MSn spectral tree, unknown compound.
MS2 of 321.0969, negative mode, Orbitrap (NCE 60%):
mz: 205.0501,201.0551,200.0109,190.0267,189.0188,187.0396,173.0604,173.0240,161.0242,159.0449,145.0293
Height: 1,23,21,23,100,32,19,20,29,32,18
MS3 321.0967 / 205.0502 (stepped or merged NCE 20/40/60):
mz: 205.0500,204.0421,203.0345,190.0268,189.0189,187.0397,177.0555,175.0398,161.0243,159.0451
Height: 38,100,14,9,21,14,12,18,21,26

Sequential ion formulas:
C16H17O7-, minus C5H8O3 gives C11H9O4-
adduct	[M-H]-
formula	C16H18O7
class	Naphthopyranones
smiles	CC1OC(CCO)CC2(O)C(=O)c3cccc(O)c3C(=O)C12O
